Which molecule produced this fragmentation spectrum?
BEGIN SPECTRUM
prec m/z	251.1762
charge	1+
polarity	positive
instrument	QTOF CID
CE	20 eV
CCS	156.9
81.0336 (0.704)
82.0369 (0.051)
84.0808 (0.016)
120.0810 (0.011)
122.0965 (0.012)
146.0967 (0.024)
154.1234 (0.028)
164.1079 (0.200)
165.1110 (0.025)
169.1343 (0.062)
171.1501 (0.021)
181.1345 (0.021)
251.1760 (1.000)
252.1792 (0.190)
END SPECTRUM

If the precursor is [M+H]+, then M = 251.1762 - 1.0073 = 250.1689 Da.
7 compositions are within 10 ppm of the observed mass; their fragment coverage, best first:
C14H22N2O2 +3.2 ppm, 80%
C7H19FN8O +9.3 ppm, 21%
C9H23ClN6 +6.6 ppm, 16%
C7H19FN8O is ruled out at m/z 169.1343, a fragment that C14H22N2O2 explains as C9H17N2O+.
Formula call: C14H22N2O2 | +3.2 ppm | RDBE 5
Subformula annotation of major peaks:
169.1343 C9H17N2O+, loss of C5H6O
164.1079 C10H14NO+, loss of C4H9NO
81.0336 C5H5O+, loss of C9H18N2O
These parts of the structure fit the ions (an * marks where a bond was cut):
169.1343 *N1CCCC(NC(=O)C(C)C)C1
164.1079 *C1CCCN(Cc2ccco2)C1
81.0336 *Cc1ccco1
The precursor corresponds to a C14H22N2O2 species with structure CC(C)C(=O)NC1CCCN(Cc2ccco2)C1.
